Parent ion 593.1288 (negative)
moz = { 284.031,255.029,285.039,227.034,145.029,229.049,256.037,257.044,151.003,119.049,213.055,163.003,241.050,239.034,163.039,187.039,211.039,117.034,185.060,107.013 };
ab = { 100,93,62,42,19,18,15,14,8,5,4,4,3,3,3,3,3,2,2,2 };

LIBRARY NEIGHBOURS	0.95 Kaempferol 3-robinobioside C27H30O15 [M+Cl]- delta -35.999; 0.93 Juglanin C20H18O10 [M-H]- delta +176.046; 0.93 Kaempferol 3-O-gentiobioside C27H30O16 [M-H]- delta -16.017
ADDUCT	[M-H]-
NEUTRAL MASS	594.1373
CANDIDATE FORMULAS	C32H26ClF3N2O2S (+0.9 ppm), C19H28ClN8O10P (+1.0 ppm), C30H26O13 (-2.1 ppm); 481 CHNOPSFCl formulas within 5 ppm
FORMULA	C30H26O13
DIAGNOSTIC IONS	151.003 = flavonoid A-ring RDA ion (1,3A-)
NP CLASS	Shikimates and Phenylpropanoids / Flavonoids / Flavonols
SMILES	O=C(C=Cc1ccc(O)cc1)OCC1OC(Oc2c(-c3ccc(O)cc3)oc3cc(O)cc(O)c3c2=O)C(O)C(O)C1O
NAME	Tiliroside
REPORTED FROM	Quercus ilex, Phlomoides spectabilis, Pteridium aquilinum, Platanus orientalis, among others
INSTRUMENT	Orbitrap ID-X
COLLISION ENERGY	NCE 60
